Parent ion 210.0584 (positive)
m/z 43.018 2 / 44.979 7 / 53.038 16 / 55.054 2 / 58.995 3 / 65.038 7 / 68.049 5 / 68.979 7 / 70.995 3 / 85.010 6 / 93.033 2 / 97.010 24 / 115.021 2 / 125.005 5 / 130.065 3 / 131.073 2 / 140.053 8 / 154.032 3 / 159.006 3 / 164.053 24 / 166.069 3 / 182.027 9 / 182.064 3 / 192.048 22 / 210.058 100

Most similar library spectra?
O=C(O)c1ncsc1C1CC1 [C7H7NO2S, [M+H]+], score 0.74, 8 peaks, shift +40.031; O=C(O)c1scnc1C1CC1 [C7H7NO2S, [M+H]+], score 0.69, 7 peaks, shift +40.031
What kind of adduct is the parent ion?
[M+H]+
Q: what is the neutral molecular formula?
C10H11NO2S
MS2 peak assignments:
192.048 C10H10NOS+, 182.027 C8H8NO2S+, 164.053 C9H10NS+
Which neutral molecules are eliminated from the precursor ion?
H2O (water) to 192.048; C2H4 (ethylene) to 182.027; CH2O2 (formic acid (or H2O + CO)) to 164.053
Substructures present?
carboxylic acid, thiazole
Deduced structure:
C1CC1c1nc(C2CC2)c(C(=O)O)s1
MS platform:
Orbitrap ID-X
Which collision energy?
merged NCE 20/30/60
